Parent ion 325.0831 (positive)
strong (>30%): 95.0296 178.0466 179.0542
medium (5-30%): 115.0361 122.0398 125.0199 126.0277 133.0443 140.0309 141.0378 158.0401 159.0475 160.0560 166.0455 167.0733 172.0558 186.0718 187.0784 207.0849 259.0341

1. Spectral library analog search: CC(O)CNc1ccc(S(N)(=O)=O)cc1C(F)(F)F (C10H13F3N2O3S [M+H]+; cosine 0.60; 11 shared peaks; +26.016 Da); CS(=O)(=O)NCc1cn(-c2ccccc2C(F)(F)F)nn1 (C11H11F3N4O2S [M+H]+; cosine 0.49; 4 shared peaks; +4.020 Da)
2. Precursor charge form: [M+H]+
3. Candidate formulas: C12H15F3N2O3S (+0.9 ppm), C23H10F2 (+2.4 ppm), C10H12F4N6S (-6.8 ppm), C12H12F4N2O4 (+7.7 ppm); 86 CHNOPSFCl formulas within 10 ppm
4. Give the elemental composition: C12H15F3N2O3S
5. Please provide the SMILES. NS(=O)(=O)c1ccc(NCC2(O)CCC2)c(C(F)(F)F)c1
6. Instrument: Bruker timsTOF Pro 2
7. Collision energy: 60 eV
8. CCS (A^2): 171.0
